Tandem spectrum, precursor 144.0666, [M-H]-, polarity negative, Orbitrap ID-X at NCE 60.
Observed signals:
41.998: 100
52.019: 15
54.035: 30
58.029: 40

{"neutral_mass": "145.0739", "candidate_formulas": "C6H11NO3 (-0.1 ppm)", "formula": "C6H11NO3", "class": "Organic acids and derivatives > Carboxylic acids and derivatives > Amino acids, peptides, and analogues", "groups": "carboxylic acid, amide", "name": "4-Acetamidobutyric acid", "smiles": "CC(=O)NCCCC(=O)O", "main_family": "Hominidae"}
